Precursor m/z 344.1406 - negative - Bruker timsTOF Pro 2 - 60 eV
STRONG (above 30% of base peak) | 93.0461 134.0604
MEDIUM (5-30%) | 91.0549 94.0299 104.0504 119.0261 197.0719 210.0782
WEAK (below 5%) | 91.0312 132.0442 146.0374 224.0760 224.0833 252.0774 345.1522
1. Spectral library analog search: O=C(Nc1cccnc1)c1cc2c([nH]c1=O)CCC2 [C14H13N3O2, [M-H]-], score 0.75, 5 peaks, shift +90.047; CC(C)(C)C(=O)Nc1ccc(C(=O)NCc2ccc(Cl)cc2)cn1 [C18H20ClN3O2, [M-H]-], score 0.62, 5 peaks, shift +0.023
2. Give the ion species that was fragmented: [M-H]-
3. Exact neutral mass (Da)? 345.1477
4. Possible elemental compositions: C13H21ClFN7O (-0.4 ppm), C21H19N3O2 (+0.4 ppm), C16H22F3N3S (-2.3 ppm), C10H21F2N5O6 (+5.5 ppm), C14H24N3O5P (+7.3 ppm); 58 CHNOPSFCl formulas within 10 ppm
5. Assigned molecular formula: C21H19N3O2
6. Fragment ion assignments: 210.0782 C13H10N2O-, 197.0719 C12H9N2O-, 134.0604 C8H8NO-, 119.0261 C6H3N2O-, 93.0461 C5H5N2-
7. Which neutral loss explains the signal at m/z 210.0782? C8H8NO
8. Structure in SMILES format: Cc1ccccc1C(=O)NCc1cccc(C(=O)Nc2ccncc2)c1
9. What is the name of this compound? 2-methyl-N-({3-[(pyridin-4-yl)carbamoyl]phenyl}methyl)benzamide
